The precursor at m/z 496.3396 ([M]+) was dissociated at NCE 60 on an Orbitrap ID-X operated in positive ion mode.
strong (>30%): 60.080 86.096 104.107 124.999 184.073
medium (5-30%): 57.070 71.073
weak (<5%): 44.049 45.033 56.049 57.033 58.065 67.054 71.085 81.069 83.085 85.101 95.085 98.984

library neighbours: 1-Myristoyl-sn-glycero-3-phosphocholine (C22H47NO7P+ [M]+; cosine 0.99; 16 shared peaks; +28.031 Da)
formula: C24H51NO7P+
class: Glycerophosphocholines
groups: ester, alcohol, quaternary ammonium, phosphate, long alkyl chain
smiles: C(CCCC)CCCCCCCCCCC(=O)OCC(O)COP(=O)(O)OCC[N+](C)(C)C
name: 1-Palmitoyl-sn-glycero-3-phosphocholine
